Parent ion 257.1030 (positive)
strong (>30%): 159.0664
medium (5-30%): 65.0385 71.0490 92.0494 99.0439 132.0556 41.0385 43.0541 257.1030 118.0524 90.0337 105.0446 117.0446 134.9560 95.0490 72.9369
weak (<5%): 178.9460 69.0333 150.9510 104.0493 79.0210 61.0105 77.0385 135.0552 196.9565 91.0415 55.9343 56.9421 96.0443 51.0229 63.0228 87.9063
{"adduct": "[M+H]+", "candidate_formulas": "C13H20OS2 (+0.6 ppm), C13H12N4O2 (-1.2 ppm), C10H16ClF3N2 (+1.2 ppm), C12H16O6 (+4.0 ppm), C7H18Cl2N6 (-5.0 ppm); 11 CHNOPSFCl formulas within 5 ppm", "formula": "C13H12N4O2", "fragments": "159.0664 C8H7N4+, 71.0490 C4H7O+, 41.0385 C3H5+", "rdbe": "10", "groups": "benzene ring, pyrazole", "smiles": "c1ccc2c(-c3noc(C4CCOC4)n3)n[nH]c2c1", "instrument": "Orbitrap ID-X, MSn scans merged into one pseudo-MS2", "collision_energy": "NCE 20/30/40/60 merged"}
